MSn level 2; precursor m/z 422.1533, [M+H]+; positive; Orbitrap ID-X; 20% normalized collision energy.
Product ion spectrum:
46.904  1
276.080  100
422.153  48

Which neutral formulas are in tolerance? C23H23N3O3S (0.0 ppm), C21H25F2N3S2 (+0.5 ppm), C15H27F3NO7P (-4.0 ppm); 86 CHNOPSFCl formulas within 5 ppm. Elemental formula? C23H23N3O3S. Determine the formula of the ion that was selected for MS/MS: C23H24N3O3S+. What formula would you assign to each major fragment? 276.080 C13H14N3O2S+. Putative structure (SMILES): CCN1C(=O)COc2ccc(-c3csc(NC(=O)CCc4ccc(C)cc4)n3)cc21.
